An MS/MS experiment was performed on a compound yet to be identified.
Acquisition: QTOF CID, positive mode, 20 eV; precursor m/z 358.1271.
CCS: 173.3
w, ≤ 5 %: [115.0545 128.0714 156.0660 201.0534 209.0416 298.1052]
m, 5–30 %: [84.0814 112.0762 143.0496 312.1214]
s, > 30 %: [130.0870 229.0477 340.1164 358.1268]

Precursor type [M+H]+; M(neutral) = 358.1271 - 1.0073 = 357.1198 Da.
Taking C17H18F3NO4 from the 76 candidates at 10 ppm (+2.9 ppm error, RDBE 8).
Subformula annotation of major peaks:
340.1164 C17H17F3NO3+, loss of water (H2O)
312.1214 C16H17F3NO2+, loss of formic acid (or H2O + CO) (CH2O2)
229.0477 C11H8F3O2+, loss of C6H11NO2
143.0496 C10H7O+, loss of C7H12F3NO3
130.0870 C6H12NO2+, loss of C11H7F3O2
112.0762 C6H10NO+, loss of C11H9F3O3
84.0814 C5H10N+, loss of C12H9F3O4; tetrahydropyridinium (piperidine type)
Cleaved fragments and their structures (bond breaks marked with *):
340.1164 *C(=O)C1CCCN(C(=O)C2CC2c2ccccc2OC(F)(F)F)C1
312.1214 *C1CCCN(C(=O)C2CC2c2ccccc2OC(F)(F)F)C1
229.0477 *C(=O)C1CC1c1ccccc1OC(F)(F)F
143.0496 *C(=O)C1CC1c1ccccc1*
Assigned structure O=C(O)C1CCCN(C(=O)C2CC2c2ccccc2OC(F)(F)F)C1; molecular formula C17H18F3NO4.
